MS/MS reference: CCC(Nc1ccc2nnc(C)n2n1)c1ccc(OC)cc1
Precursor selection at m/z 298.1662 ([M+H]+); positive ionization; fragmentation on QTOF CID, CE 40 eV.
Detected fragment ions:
over 30%: 121.065 [C8H9O+], 150.078 [C6H8N5+] | 5 to 30%: 91.055 [C7H7+], 149.097 [C10H13O+] | up to 5%: 93.070 [C7H9+], 109.065 [C7H9O+]
